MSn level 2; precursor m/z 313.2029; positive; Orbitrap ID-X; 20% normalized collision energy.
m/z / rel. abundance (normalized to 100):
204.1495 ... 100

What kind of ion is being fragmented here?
[M+H]+
Theoretical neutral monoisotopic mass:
312.1950
Identify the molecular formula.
C18H24N4O
For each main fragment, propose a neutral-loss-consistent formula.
204.1495 C12H18N3+
Groups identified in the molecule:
pyridine; piperidine; pyrimidine
Name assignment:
4,6-dimethyl-2-(4-{[(3-methylpyridin-2-yl)oxy]methyl}piperidin-1-yl)pyrimidine
Connectivity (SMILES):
Cc1cc(C)nc(N2CCC(COc3ncccc3C)CC2)n1
